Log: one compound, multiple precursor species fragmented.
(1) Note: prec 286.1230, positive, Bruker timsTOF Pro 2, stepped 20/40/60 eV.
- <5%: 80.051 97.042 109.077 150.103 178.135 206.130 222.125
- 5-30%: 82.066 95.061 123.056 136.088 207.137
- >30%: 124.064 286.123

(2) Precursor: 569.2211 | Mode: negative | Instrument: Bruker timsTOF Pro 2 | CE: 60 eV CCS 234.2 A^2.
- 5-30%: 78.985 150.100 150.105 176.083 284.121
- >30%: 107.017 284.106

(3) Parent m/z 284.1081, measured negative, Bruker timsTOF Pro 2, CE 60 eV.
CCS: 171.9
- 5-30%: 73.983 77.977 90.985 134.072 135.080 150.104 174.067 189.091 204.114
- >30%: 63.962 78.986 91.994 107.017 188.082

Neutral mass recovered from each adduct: 285.1157 from 286.1230 as [M+H]+; 285.1142 from 569.2211 as [2M-H]-; 285.1154 from 284.1081 as [M-H]-.
What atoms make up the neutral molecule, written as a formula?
C12H19N3O3S
Formula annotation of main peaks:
from the [2M-H]- precursor, 284.106 C12H18N3O3S-; 176.083 C9H10N3O-; 150.105 C8H12N3-; 107.017 C3H7O2S-; 78.985 CH3O2S-
Resolved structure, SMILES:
CC(C(=O)Nc1cnc(C(C)(C)C)nc1)S(C)(=O)=O
